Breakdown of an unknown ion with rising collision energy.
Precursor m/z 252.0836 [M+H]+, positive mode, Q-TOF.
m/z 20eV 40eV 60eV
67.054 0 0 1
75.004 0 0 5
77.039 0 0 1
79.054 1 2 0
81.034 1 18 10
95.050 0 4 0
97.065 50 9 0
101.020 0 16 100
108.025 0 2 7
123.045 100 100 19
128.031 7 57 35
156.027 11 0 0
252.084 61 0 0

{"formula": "C13H11F2NO2", "smiles": "Cc1cc(C(=O)Nc2ccc(F)cc2F)c(C)o1"}
